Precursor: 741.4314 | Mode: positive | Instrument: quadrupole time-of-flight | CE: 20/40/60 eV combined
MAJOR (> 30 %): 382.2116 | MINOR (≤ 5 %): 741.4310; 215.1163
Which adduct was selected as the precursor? [2M+Na]+. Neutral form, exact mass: 359.2209. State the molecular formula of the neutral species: C20H29N3O3. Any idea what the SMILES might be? C(NC(=O)C1CCCCC1)C(=O)Nc1cccc(C(=O)N(CC)CC)c1. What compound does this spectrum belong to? 3-[2-(cyclohexylformamido)acetamido]-N,N-diethylbenzamide.
